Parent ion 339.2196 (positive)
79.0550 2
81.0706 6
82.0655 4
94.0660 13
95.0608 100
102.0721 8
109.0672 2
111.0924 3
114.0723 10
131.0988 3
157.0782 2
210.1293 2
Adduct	[M+H]+
Formula	C17H27FN4O2
Groups	amide; alcohol; tertiary amine; pyrrolidine; imidazole
Smiles	Cn1ccnc1CN1CC(F)CC1CNC(=O)CC1(O)CCCC1
Instrument	Bruker timsTOF Pro 2
Collision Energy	60 eV
Ccs	177.1
